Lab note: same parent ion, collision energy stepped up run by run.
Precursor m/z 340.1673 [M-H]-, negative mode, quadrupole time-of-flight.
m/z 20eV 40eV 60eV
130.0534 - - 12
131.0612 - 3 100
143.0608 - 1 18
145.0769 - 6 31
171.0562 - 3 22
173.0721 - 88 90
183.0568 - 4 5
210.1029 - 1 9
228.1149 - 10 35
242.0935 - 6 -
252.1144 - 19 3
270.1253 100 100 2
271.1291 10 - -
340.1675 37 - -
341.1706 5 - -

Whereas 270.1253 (C15H16N3O2-) is the most intense fragment under gentle conditions, 131.0612 (C8H7N2-) prevails under harsh ones.
Formula	C19H23N3O3
Smiles	CCCC(=O)N1CCCC1C(=O)Nc1cccc(-c2ncco2)c1C
